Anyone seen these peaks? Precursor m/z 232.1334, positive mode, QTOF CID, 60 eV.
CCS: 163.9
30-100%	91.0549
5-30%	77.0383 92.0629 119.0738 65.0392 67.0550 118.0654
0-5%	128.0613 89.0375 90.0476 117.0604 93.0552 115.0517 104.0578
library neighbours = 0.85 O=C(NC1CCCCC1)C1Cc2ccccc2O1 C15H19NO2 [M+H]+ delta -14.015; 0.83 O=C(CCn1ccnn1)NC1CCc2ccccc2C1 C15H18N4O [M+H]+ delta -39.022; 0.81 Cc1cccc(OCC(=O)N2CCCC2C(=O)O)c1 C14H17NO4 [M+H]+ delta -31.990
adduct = [M+H-CH3OH]+
neutral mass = 263.1521
formula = C15H21NO3
fragments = 119.0738 C8H9N+; 92.0629 C7H8+; 91.0549 C7H7+; 77.0383 C6H5+; 65.0392 C5H5+
smiles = COCc1ccc(CNC(=O)C2CCOCC2)cc1
